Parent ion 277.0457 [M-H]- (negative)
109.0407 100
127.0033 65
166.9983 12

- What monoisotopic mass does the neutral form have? 278.0525
- Possible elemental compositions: C13H11FN2O2S (+1.6 ppm), C10H9F3N2O4 (+5.5 ppm), C16H10N2OS (+5.7 ppm), C10H15O7P (-9.2 ppm); 49 CHNOPSFCl formulas within 10 ppm
- Composition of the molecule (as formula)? C13H11FN2O2S
- For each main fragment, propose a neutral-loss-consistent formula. 166.9983 C8H4FOS-, 127.0033 C6H4FS-, 109.0407 C5H5N2O-
- 2D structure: O=C(CSc1ccc(F)cc1)Nc1ncccc1O
- MS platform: Bruker timsTOF Pro 2
- Energy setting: 20 eV
- Collision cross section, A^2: 159.3
